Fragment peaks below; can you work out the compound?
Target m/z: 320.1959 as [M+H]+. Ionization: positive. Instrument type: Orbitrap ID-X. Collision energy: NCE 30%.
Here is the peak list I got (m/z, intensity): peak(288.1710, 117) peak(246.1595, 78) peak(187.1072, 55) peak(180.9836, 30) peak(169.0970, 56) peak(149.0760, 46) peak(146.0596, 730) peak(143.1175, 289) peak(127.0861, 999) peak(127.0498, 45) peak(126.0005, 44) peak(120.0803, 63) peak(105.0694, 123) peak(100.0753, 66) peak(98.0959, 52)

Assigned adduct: [M+H]+. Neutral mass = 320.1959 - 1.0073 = 319.1886 Da.
Against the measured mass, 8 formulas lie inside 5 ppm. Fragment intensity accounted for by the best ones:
C11H26N7O2P +0.2 ppm, 63%
C10H22FN9O2 +1.8 ppm, 63%
C17H25N3O3 -3.0 ppm, 96%
best_formula=C17H25N3O3 ppm_error=-3.0 rdbe=7
Sub-formulas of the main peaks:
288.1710 C16H22N3O2+, loss of methanol (CH4O)
246.1595 C14H20N3O+, loss of C3H6O2
169.0970 C8H13N2O2+, loss of C9H13NO
146.0596 C9H8NO+, loss of C8H18N2O2
143.1175 C7H15N2O+, loss of C10H11NO2
127.0861 C6H11N2O+, loss of C11H15NO2
120.0803 C8H10N+, loss of C9H16N2O3
105.0694 C8H9+, loss of C9H17N3O3
100.0753 C5H10NO+, loss of C12H16N2O2
Record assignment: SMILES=COCc1ccccc1CNC(=O)N1CCCN(C(C)=O)CC1; formula=C17H25N3O3
